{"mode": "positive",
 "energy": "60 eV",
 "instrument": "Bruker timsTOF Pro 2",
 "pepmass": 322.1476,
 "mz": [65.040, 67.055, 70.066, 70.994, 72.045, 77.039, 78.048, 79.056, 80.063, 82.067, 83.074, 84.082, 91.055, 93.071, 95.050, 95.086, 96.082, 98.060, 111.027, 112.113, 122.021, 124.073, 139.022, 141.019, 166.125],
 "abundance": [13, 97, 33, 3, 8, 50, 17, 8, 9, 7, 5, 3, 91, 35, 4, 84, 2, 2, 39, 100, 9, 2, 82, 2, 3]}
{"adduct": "[M+H]+", "formula": "C17H23NO3S", "smiles": "Cc1ccc(S(=O)(=O)CCC(=O)NC(C2CC2)C2CC2)cc1"}
